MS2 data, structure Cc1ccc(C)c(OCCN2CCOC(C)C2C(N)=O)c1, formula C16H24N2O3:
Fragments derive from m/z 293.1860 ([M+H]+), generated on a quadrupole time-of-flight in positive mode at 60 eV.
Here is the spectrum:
105.0704, 100 C8H9+
99.0683, 84 C5H9NO+
98.0606, 81 C5H8NO+
77.0391, 80 C6H5+
84.0449, 68 C4H6NO+
79.0549, 55 C6H7+
103.0547, 53 C8H7+
91.0551, 51 C7H7+
126.0920, 45 C7H12NO+
100.0761, 34 C5H10NO+
112.0764, 31 C6H10NO+
68.0501, 29 C4H6N+
